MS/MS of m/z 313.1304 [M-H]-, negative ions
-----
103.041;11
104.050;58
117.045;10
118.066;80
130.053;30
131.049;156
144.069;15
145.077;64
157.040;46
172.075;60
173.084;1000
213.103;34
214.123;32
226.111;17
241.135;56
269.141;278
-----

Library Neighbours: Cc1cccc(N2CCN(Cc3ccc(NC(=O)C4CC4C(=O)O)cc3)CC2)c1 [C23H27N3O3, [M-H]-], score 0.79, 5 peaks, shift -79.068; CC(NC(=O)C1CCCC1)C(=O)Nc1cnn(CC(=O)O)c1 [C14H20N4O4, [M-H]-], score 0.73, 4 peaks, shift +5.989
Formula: C16H18N4O3
Smiles: c1cc(-c2nc(C)n[nH]2)ccc1NC(=O)C1CCC(C(=O)O)C1
Instrument: Bruker timsTOF Pro 2
Collision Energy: 40 eV
Ccs: 193.8
